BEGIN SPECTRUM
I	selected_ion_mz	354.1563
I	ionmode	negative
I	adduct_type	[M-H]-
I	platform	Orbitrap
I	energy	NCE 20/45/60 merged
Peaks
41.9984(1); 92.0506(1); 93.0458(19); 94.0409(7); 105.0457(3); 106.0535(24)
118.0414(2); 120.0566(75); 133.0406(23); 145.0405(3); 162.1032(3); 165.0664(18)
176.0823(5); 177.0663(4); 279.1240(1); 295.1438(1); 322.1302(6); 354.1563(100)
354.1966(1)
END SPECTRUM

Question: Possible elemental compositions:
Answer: C18H29NO2S2 (-1.1 ppm), C18H21N5O3 (-2.4 ppm), C11H26FN7OS2 (+3.2 ppm); 24 CHNOPSFCl formulas within 5 ppm
Question: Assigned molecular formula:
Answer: C18H21N5O3
Question: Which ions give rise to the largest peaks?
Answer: 165.0664 C8H9N2O2-; 133.0406 C7H5N2O-; 120.0566 C6H6N3-; 106.0535 C6H6N2-; 93.0458 C5H5N2-
Question: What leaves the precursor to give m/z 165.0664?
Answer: C10H11N3O
Question: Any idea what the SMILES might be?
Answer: COC(=O)Nc1ccc(NC(=O)C2CCCN(c3cnccn3)C2)cc1
